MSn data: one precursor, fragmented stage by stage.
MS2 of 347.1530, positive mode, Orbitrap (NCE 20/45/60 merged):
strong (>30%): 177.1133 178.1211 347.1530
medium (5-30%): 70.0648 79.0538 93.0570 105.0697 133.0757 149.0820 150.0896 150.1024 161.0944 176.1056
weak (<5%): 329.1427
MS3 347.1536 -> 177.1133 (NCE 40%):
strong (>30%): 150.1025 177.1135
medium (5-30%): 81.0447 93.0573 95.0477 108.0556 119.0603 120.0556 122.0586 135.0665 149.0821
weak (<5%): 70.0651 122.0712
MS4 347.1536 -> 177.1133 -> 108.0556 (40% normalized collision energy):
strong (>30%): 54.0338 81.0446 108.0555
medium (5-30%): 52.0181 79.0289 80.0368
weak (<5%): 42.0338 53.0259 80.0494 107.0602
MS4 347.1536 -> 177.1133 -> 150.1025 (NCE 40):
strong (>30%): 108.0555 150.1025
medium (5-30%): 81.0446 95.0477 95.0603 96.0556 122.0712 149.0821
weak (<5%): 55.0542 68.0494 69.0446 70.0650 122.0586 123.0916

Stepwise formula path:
C17H23N4O2S+ -(C8H10O2S)-> C9H13N4+ -(C4H7N)-> C5H6N3+
C17H23N4O2S+ -(C8H10O2S)-> C9H13N4+ -(CHN)-> C8H12N3+
Which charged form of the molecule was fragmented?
[M+H]+
Molecular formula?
C17H22N4O2S
Proposed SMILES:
c1cc(S(=O)(=O)NCc2nccc(N3CCCC3)n2)ccc1CC
